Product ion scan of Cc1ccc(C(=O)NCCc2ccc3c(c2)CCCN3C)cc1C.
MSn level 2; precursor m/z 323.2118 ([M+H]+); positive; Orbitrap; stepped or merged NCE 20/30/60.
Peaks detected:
S, over 30% at m/z 133.0647; 146.0961; 174.1275.
M, 5 to 30% at m/z 105.0695; 123.0801; 159.1039; 173.1203; 323.2124.
W, up to 5% at m/z 79.0539; 158.0961; 172.1119.
